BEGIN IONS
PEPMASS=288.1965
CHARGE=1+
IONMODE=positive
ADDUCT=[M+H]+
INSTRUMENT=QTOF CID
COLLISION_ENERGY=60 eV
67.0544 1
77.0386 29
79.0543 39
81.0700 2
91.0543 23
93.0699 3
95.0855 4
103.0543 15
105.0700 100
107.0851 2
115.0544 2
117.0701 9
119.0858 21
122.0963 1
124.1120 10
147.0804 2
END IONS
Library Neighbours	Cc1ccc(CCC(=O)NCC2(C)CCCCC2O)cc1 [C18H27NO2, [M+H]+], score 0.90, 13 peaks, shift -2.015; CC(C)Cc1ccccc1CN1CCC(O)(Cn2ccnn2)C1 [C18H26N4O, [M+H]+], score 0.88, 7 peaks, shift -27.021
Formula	C18H25NO2
Fragments	105.0700 C8H9+; 79.0543 C6H7+; 77.0386 C6H5+
Diagnostic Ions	91.0543 = benzyl/tropylium, 77.0386 = phenyl
Groups	amide, alcohol, benzene ring, pyrrolidine
Smiles	Cc1ccc(CCC(=O)N2CCC(O)C23CCCC3)cc1
